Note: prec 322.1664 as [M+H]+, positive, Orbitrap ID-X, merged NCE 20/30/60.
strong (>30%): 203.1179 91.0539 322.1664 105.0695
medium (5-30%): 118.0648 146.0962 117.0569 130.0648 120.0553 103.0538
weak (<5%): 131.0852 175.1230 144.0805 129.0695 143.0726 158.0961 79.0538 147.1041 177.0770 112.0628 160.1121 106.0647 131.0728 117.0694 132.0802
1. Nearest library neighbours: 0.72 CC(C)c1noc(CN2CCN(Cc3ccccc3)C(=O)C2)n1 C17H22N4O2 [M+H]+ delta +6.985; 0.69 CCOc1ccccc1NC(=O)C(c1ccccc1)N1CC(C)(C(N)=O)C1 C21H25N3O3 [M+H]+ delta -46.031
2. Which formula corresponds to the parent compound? C18H19N5O
3. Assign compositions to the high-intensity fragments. 203.1179 C12H15N2O+, 118.0648 C8H8N+, 91.0539 C7H7+
4. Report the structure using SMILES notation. C(C(CC)=NNC(=O)Cn1nc2ccccc2n1)c1ccccc1
